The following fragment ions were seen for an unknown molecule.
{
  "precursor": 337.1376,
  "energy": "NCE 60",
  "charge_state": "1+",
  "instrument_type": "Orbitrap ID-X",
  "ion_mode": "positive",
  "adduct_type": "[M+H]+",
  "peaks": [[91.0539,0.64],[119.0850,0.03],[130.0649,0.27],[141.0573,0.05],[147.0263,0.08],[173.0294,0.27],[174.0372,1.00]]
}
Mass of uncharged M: 336.1296
Precursor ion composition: C20H21N2OS+
Formula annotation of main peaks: 174.0372 C10H8NS+; 173.0294 C10H7NS+; 141.0573 C10H7N+; 130.0649 C9H8N+; 91.0539 C7H7+
The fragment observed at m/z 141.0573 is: C10H7N+
Which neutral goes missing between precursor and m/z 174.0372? C10H13NO
What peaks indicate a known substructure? 91.0539 = benzyl/tropylium
Anyone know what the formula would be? C20H20N2OS
DBE: 12
Functional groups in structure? amide, benzene ring, pyridine, thiophene
Structure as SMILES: C(NC(=O)C(CC)c1ccccc1)c1cccnc1-c1ccsc1
